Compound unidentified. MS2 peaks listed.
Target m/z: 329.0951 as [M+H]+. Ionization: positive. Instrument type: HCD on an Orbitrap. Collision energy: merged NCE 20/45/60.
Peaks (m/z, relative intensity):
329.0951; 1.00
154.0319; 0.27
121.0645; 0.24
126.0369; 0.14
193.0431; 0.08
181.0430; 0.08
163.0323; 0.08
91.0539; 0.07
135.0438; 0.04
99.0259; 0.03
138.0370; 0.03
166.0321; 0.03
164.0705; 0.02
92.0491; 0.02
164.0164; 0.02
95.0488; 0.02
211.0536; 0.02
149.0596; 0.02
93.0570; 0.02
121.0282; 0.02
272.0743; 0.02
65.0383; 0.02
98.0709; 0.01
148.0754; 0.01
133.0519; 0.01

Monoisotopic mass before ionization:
328.0882
Which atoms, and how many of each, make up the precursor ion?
C17H17N2O3S+
Fragment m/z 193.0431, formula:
C9H9N2OS+
Loss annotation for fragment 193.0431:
C8H8O2
Diagnostic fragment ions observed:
135.0438 = methylenedioxybenzyl or methoxybenzoyl
Formula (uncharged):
C17H16N2O3S
2D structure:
COc1cccc(C(=O)Cn2cnc3sc(C)c(C)c3c2=O)c1
